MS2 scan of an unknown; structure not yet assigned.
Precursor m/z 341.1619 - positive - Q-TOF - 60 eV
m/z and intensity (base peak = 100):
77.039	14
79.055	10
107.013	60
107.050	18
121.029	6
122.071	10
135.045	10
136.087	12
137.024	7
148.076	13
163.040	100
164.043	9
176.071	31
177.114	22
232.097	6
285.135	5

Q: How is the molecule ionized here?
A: [M+H]+
Q: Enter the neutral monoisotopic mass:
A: 340.1535
Q: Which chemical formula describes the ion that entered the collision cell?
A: C18H21N4O3+
Q: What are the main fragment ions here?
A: 177.114 C9H13N4+, 176.071 C10H10NO2+, 163.040 C9H7O3+, 148.076 C9H10NO+, 136.087 C7H10N3+, 107.050 C7H7O+, 107.013 C6H3O2+, 77.039 C6H5+
Q: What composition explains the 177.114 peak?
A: C9H13N4+
Q: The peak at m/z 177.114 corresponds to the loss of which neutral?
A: C9H8O3
Q: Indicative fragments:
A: 77.039 = phenyl
Q: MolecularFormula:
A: C18H20N4O3
Q: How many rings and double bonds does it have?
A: 11
Q: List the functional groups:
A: amide; aniline nitrogen; benzene ring; piperazine; pyrimidine
Q: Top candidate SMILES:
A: Cc1nccc(N2CCN(C(=O)c3cccc4c3OCCO4)CC2)n1
